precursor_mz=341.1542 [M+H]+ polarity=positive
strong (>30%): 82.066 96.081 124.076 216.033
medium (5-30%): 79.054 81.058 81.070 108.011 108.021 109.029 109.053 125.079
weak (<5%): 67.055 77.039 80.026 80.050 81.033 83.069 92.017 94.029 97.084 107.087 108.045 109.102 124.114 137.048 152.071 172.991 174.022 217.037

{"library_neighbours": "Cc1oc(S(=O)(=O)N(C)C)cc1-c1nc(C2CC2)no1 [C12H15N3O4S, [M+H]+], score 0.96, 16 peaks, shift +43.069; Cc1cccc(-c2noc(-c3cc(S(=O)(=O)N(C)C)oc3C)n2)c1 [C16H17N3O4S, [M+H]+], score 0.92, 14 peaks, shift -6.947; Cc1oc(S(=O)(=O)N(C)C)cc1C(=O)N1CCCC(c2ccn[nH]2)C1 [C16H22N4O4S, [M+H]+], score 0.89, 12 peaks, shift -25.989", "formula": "C16H24N2O4S", "fragments": "216.033 C8H10NO4S+; 124.076 C7H10NO+; 109.053 C6H7NO+; 109.029 C6H5O2+; 96.081 C6H10N+; 82.066 C5H8N+; 81.070 C6H9+; 81.058 C5H7N+", "rdbe": "6", "groups": "amide, sulfonamide, pyrrolidine, furan", "smiles": "c1c(S(=O)(=O)N(C)C)oc(C)c1C(=O)N1CCC2CCCCC21", "instrument": "Bruker timsTOF Pro 2", "collision_energy": "60 eV", "ccs": "184.5"}
